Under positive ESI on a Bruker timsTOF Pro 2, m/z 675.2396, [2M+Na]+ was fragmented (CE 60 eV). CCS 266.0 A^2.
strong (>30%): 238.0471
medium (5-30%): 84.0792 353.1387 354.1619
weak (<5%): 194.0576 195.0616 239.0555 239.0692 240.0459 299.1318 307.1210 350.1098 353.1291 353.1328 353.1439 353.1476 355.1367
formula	C18H18N2O4
fragments	238.0471 C12H9NNaO3+, 84.0792 C5H10N+
diagnostic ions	84.0792 = tetrahydropyridinium (piperidine type)
smiles	O=C(O)C1CCCCN1C(=O)c1cc(Oc2ccccc2)ccn1
name	1-(4-phenoxypyridine-2-carbonyl)piperidine-2-carboxylic acid
